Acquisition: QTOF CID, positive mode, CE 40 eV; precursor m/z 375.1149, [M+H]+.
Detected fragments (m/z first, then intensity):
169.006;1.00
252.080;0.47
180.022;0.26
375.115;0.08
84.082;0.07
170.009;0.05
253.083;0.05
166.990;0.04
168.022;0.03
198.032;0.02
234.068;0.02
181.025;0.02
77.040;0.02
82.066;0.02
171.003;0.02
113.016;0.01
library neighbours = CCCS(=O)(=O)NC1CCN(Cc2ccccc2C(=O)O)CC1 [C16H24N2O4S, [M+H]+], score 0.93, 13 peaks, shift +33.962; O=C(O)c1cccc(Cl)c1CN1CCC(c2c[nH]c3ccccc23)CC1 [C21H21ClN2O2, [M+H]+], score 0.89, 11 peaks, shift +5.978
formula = C16H23ClN2O4S
diagnostic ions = 84.082 = tetrahydropyridinium (piperidine type)
groups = carboxylic acid; tertiary amine; sulfonamide; benzene ring; piperidine; aryl chloride
smiles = CCCS(=O)(=O)NC1CCN(Cc2c(Cl)cccc2C(=O)O)CC1
